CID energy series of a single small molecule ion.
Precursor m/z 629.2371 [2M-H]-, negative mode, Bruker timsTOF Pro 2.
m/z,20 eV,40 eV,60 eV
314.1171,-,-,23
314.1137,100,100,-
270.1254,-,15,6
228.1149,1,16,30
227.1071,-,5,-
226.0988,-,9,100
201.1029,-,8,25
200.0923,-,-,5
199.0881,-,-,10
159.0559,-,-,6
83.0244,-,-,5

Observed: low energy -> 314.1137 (C16H16N3O4-) base peak; high energy -> 226.0988 (C13H12N3O-) base peak.
FRAGMENTS	314.1137 C16H16N3O4-; 270.1254 C15H16N3O2-; 228.1149 C13H14N3O-; 226.0988 C13H12N3O-
FORMULA	C16H17N3O4
SMILES	Cc1nc(-c2cccc(C(=O)N3CCCCC3C(=O)O)c2)no1
